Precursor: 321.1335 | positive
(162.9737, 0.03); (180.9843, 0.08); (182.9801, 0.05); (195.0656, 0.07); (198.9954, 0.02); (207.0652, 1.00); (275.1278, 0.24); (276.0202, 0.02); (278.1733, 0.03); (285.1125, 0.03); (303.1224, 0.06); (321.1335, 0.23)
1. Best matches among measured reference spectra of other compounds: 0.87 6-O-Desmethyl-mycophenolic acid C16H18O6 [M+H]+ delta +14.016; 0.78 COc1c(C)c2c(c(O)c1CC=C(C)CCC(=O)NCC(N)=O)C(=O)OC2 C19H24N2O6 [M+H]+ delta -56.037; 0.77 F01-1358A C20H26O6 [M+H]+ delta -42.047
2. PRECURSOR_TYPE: [M+H]+
3. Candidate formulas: C17H20O6 (+0.7 ppm), C14H21FO7 (-2.8 ppm), C11H21FN6S2 (+2.8 ppm); 28 CHNOPSFCl formulas within 5 ppm
4. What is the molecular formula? C17H20O6
5. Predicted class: Isobenzofuranones
6. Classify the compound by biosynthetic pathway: Polyketides; Cyclic polyketides; Phthalide derivatives
7. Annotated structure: COc1c(C)c2c(c(O)c1CC=C(C)CCC(=O)O)C(=O)OC2
8. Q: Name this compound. mycophenolic acid
9. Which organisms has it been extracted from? Penicillium griseofulvum, Penicillium brevicompactum, Penicillium roqueforti, Penicillium parvum and 1 more
10. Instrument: Orbitrap ID-X
11. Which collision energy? NCE 20%
